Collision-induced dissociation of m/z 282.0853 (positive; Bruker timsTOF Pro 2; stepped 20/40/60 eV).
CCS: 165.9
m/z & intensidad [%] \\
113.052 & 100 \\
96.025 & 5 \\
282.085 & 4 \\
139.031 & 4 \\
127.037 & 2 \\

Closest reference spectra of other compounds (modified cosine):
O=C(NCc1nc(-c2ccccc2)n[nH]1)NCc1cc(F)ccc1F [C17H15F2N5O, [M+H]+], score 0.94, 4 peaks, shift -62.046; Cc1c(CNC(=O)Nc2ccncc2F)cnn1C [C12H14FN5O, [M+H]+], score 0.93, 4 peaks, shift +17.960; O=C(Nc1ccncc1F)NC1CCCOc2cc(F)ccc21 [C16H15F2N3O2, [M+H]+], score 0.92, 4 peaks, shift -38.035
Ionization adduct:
[M+H]+
Formulas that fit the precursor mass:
C13H10F3N3O (+1.5 ppm), C8H8FN9O2 (-1.7 ppm), C9H17FN3O2PS (+6.1 ppm), C9H16ClF4NO2 (-9.1 ppm); 32 CHNOPSFCl formulas within 10 ppm
Elemental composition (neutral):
C13H10F3N3O
Fragmentation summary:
139.031 C6H4FN2O+
Substructures:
urea, benzene ring, pyridine, aryl fluoride
Which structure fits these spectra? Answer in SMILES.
O=C(NCc1cc(F)ccc1F)Nc1ccncc1F
